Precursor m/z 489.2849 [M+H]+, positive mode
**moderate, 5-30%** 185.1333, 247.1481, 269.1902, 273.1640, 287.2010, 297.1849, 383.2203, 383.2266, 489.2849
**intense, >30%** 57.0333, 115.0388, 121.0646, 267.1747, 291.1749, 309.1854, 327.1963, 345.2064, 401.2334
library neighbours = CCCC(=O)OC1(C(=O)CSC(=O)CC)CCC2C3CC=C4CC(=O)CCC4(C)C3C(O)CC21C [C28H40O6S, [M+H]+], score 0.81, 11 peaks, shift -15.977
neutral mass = 488.2774
formula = C28H40O7
precursor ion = C28H41O7+
fragments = 345.2064 C21H29O4+; 327.1963 C21H27O3+; 309.1854 C21H25O2+
class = Lipids and lipid-like molecules > Steroids and steroid derivatives > Pregnane steroids
name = Hydrocortisone buteprate
smiles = CCCC(=O)OC1(C(=O)COC(=O)CC)CCC2C3CCC4=CC(=O)CCC4(C)C3C(O)CC21C
instrument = Orbitrap ID-X
collision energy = NCE 20
